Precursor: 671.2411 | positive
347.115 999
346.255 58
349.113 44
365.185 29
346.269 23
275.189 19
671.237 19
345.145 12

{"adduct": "[2M+Na]+", "formula": "C14H20N4O3S", "precursor_ion": "C28H40N8NaO6S2+", "instrument": "Bruker timsTOF Pro 2", "collision_energy": "stepped 20/40/60 eV", "ccs": "255.0"}
